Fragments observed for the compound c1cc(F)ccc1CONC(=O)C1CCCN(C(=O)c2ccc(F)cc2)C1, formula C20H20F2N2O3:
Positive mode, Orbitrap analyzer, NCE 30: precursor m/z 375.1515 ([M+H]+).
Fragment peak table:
109.045:100 123.024:82 206.098:20 234.093:34
